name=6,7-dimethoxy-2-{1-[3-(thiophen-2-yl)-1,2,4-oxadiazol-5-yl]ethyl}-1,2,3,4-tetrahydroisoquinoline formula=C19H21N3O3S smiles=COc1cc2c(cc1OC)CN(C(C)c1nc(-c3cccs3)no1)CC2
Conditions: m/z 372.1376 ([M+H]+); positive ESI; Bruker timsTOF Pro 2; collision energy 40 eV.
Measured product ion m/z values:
peaks = [(220.1340, 100, "C13H18NO2+"), (177.0917, 15, "C11H13O2+"), (165.0914, 7, "C10H13O2+"), (179.1064, 6, "C11H15O2+"), (164.0834, 5), (191.1054, 5, "C12H15O2+"), (189.1151, 4, "C12H15NO+"), (205.1097, 4, "C12H15NO2+"), (146.0730, 4), (204.1027, 3, "C12H14NO2+"), (174.0920, 2, "C11H12NO+")]
CCS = 193.4
